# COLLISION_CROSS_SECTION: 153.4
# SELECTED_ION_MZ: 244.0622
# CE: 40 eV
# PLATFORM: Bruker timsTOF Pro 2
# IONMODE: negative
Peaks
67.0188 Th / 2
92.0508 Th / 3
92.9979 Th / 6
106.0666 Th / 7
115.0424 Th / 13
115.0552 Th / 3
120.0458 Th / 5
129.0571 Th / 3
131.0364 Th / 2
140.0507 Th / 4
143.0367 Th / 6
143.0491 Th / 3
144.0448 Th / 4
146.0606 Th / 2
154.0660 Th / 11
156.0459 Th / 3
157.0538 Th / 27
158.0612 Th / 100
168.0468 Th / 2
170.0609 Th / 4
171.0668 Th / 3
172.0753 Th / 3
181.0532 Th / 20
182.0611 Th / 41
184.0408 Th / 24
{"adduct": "[M-H]-", "formula": "C13H11NO4", "smiles": "CN(C(=O)c1ccco1)c1ccccc1C(=O)O"}
